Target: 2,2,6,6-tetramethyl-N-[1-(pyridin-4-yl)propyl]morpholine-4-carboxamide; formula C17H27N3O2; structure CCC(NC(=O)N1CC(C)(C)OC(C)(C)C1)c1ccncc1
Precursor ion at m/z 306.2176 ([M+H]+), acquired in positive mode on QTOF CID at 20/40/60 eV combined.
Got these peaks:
big peaks (over 30%): 163.088 306.219. mid-size peaks (5 to 30%): 79.043 106.055 134.048. small peaks (up to 5%): 126.128.
Ion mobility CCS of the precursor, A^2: 183.4
